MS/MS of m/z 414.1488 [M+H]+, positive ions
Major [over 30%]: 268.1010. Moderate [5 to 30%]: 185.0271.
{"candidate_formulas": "C21H23N3O4S (+1.4 ppm), C22H24FN3S2 (+4.7 ppm), C10H20F5N7O5 (-7.5 ppm); 158 CHNOPSFCl formulas within 10 ppm", "formula": "C21H23N3O4S", "fragments": "268.1010 C13H18NO3S+, 185.0271 C8H9O3S+", "name": "1-(4-ethoxybenzenesulfonyl)-2-(3-phenyl-1,2,4-oxadiazol-5-yl)piperidine", "smiles": "CCOc1ccc(S(=O)(=O)N2CCCCC2c2nc(-c3ccccc3)no2)cc1", "instrument": "Bruker timsTOF Pro 2", "collision_energy": "20 eV", "ccs": "199.5"}
